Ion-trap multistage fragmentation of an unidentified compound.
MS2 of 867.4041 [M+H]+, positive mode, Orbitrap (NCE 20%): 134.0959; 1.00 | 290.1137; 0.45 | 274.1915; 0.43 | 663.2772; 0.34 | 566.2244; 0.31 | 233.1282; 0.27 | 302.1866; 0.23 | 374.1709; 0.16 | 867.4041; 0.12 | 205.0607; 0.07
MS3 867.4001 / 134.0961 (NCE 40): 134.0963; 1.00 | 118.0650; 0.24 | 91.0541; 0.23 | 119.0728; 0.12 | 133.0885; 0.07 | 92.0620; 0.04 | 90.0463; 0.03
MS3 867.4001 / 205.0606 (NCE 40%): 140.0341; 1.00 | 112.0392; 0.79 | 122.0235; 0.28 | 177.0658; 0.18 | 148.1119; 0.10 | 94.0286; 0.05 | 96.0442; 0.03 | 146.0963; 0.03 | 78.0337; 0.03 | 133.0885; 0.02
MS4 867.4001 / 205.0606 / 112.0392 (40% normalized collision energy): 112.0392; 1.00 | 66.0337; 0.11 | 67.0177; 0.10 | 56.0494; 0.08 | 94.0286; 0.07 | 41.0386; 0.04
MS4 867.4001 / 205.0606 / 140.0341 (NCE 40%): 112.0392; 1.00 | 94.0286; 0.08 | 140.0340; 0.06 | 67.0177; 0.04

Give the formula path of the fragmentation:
C45H55N8O10+, minus C36H43N7O10 gives C9H12N+
Question: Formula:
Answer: C45H54N8O10
Question: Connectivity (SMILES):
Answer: CCC1NC(=O)C(NC(=O)c2ncccc2O)C(C)OC(=O)C(c2ccccc2)NC(=O)C2CC(=O)CCN2C(=O)C(Cc2ccc(N(C)C)cc2)N(C)C(=O)C2CCCN2C1=O
Question: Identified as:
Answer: Pristinamycin IA
